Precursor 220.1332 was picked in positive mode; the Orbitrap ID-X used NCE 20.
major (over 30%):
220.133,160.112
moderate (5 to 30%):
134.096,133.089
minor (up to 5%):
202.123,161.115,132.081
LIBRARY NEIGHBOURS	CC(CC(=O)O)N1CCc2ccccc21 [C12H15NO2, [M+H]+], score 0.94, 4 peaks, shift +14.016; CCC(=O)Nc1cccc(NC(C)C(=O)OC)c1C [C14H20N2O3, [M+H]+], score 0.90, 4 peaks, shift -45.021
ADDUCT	[M+H]+
NEUTRAL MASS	219.1259
FORMULA	C13H17NO2
FRAGMENTS	160.112 C11H14N+, 134.096 C9H12N+, 133.089 C9H11N+
GROUPS	carboxylic acid; aniline nitrogen; benzene ring
SMILES	CC(CC(=O)O)N1CCCc2ccccc21
